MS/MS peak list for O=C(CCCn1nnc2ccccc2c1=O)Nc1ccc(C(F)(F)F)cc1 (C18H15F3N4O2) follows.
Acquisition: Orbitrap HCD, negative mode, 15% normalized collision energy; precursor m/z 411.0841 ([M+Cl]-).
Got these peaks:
ABUNDANT at m/z 375.1066 [C18H14F3N4O2-] 146.0352.
LESS ABUNDANT at m/z 206.9717.
